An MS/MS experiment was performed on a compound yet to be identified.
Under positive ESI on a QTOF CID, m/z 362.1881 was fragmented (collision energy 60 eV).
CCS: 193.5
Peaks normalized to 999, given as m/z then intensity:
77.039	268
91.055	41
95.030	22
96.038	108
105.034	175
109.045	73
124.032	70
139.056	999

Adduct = [M+H]+
Formula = C19H24FN3O3
Groups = amide, methoxy, tertiary amine, benzene ring, piperazine, aryl fluoride
Smiles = CCc1noc(C)c1C(=O)N1CCN(Cc2ccc(OC)c(F)c2)CC1
Name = 1-(3-ethyl-5-methyl-1,2-oxazole-4-carbonyl)-4-[(3-fluoro-4-methoxyphenyl)methyl]piperazine
